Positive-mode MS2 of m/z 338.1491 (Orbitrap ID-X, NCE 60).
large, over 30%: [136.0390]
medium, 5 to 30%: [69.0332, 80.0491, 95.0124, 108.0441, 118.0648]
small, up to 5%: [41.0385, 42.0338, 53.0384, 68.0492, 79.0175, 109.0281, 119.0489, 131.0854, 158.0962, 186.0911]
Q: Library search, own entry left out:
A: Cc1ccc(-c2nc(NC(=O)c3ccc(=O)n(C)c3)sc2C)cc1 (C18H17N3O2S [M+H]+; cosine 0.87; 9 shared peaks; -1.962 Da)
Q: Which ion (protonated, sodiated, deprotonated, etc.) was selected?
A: [M+H]+
Q: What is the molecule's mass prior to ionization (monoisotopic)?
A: 337.1426
Q: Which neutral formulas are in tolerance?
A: C14H20ClN7O (+0.1 ppm), C7H19F4N9S (-0.6 ppm), C16H23ClF3NO (-0.6 ppm), C19H19N3O3 (-2.4 ppm), C12H24N3O6P (+4.6 ppm); 25 CHNOPSFCl formulas within 5 ppm
Q: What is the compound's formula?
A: C19H19N3O3
Q: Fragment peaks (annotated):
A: 136.0390 C7H6NO2+, 118.0648 C8H8N+, 108.0441 C6H6NO+
Q: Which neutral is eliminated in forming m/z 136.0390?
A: C12H14N2O
Q: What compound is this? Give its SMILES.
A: c1(-c2nc(CCNC(=O)c3ccc(=O)n(C)c3)co2)ccc(C)cc1
